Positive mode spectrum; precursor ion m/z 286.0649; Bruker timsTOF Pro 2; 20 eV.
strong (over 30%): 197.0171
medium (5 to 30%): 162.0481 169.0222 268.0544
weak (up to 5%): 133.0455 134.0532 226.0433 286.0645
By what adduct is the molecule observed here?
[M+H]+
Mass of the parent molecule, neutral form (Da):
285.0568
Assigned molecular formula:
C13H13ClFNO3
RDB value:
7
Write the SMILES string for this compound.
c1(C2CC2C(=O)NCCC(=O)O)c(F)cccc1Cl
